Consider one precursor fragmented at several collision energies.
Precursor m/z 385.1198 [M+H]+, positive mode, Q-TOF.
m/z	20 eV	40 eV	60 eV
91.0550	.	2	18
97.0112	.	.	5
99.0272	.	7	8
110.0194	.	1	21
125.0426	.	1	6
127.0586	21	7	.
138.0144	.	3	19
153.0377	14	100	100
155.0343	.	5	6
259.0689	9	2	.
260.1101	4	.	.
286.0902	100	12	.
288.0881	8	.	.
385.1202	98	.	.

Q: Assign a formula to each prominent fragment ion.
286.0902 C16H16NO2S+; 110.0194 C3H3F3N+
Determine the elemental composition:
C18H19F3N2O2S
Canonical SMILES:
CCc1sc(C(=O)Nc2cc(C(=O)NCC(F)(F)F)ccc2C)cc1C
